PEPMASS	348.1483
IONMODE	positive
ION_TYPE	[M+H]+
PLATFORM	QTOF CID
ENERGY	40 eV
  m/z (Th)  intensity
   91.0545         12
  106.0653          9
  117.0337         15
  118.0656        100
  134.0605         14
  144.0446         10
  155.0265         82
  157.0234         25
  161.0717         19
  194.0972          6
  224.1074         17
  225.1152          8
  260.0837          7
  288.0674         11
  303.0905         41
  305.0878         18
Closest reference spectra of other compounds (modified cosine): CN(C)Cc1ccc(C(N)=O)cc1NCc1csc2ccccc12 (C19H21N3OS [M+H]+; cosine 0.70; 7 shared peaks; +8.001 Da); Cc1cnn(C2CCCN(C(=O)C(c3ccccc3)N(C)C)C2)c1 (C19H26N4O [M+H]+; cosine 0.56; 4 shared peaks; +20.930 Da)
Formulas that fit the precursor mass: C18H22ClN3O2 (+2.8 ppm), C13H28ClFNO4P (-5.3 ppm), C14H26N3O3PS (-6.4 ppm), C19H25NOS2 (+9.4 ppm); 65 CHNOPSFCl formulas within 10 ppm
Empirical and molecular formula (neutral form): C18H22ClN3O2
Precursor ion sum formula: C18H23ClN3O2+
Give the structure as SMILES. COc1ccc(CNc2cc(C(N)=O)ccc2CN(C)C)cc1Cl
Q: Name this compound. 3-{[(3-chloro-4-methoxyphenyl)methyl]amino}-4-[(dimethylamino)methyl]benzamide
